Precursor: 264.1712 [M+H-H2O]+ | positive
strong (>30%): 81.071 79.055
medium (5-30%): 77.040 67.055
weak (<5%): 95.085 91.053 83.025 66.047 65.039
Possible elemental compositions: C14H23N3O3 (+1.9 ppm), C11H24FN3O4 (-2.1 ppm), C12H25F2N3S (+2.7 ppm), C13H28ClNO3 (-4.6 ppm), C14H26ClF2N (+8.2 ppm); 10 CHNOPSFCl formulas within 10 ppm
Which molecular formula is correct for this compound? C14H23N3O3
Which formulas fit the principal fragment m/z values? 81.071 C6H9+; 79.055 C6H7+; 67.055 C5H7+
Can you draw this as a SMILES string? CCC(C(=O)NCc1nc(C)no1)C1(O)CCCCC1
Instrument: Bruker timsTOF Pro 2
Which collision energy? 60 eV
Collision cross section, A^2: 166.2
